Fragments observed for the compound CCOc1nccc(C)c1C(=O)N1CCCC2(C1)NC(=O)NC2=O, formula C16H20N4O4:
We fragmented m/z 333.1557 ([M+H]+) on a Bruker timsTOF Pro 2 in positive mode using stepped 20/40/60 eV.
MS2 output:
80.0511: 11.5, 136.0402: 100.0, 164.0716: 31.3, 170.0931: 6.3, 305.1250: 11.3, 333.1572: 12.4
